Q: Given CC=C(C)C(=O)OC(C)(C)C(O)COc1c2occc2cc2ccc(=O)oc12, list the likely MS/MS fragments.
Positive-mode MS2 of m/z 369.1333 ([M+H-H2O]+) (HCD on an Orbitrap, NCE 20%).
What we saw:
269.0809:100[C16H13O4+] 83.0490:50[C5H7O+] 167.1067:19[C10H15O2+] 241.0860:19[C15H13O3+] 201.0182:18[C11H5O4+] 227.0704:13[C14H11O3+] 199.0754:11 203.0339:9[C11H7O4+] 55.0542:7[C4H7+] 369.1332:4[C21H21O6+] 199.0392:3[C12H7O3+] 287.0915:2[C16H15O5+]
